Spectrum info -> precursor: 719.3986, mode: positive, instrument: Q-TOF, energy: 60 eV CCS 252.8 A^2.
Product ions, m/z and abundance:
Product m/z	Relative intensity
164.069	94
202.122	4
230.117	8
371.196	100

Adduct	[2M+Na]+
Formula	C19H28N2O4
Fragments	230.117 C14H16NO2+; 202.122 C13H16NO+; 164.069 C7H11NNaO2+
Groups	amide, alcohol, methoxy, benzene ring, piperidine
Name	1-acetyl-3-hydroxy-N-[(4-methoxy-3,5-dimethylphenyl)methyl]-N-methylpiperidine-3-carboxamide
Smiles	C(c1cc(C)c(OC)c(C)c1)N(C)C(=O)C1(O)CCCN(C(C)=O)C1
